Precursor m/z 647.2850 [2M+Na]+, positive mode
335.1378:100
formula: C18H20N2O3
instrument: Bruker timsTOF Pro 2
collision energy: 20 eV
ccs: 264.3
